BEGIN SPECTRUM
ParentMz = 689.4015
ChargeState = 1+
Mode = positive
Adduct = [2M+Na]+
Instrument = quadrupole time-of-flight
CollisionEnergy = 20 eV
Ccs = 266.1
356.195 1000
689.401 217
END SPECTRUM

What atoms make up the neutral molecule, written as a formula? C18H27N3O3
